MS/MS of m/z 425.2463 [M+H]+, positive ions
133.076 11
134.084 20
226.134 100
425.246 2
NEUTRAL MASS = 424.2375
FORMULA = C26H28N6
FRAGMENTS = 226.134 C14H16N3+, 134.084 C8H10N2+, 133.076 C8H9N2+
CLASS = Organoheterocyclic compounds > Pyridines and derivatives > 2-pyridylmethylamines
NAME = TPEN
SMILES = c1ccc(CN(CCN(Cc2ccccn2)Cc2ccccn2)Cc2ccccn2)nc1
INSTRUMENT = Orbitrap ID-X
COLLISION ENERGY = NCE 20%
